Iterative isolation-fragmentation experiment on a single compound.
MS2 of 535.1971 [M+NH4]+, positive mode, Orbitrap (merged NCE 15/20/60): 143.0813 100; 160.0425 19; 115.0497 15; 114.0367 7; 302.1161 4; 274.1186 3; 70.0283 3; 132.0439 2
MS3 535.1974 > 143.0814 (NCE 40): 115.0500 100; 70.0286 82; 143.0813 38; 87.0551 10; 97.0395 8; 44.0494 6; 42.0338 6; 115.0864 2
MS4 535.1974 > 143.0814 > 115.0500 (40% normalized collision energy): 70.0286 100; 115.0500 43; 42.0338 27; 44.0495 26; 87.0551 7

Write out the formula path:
C23H31N6O7S+ -(C17H20N4O5S)-> C6H11N2O2+ -(C2H4)-> C4H7N2O2+
Formula: C23H27N5O7S
Class: Carboxylic acids and derivatives / Amino acids, peptides, and analogues
Name: piperacillin
Smiles: N1(CC)CCN(C(=O)NC(C(=O)NC2C(=O)N3C2SC(C)(C)C3C(=O)O)c2ccccc2)C(=O)C1=O
